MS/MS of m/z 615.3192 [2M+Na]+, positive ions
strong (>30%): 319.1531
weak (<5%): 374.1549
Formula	C17H20N4O
Fragments	319.1531 C17H20N4NaO+
Instrument	Bruker timsTOF Pro 2
Collision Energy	20/40/60 eV combined
Ccs	259.1
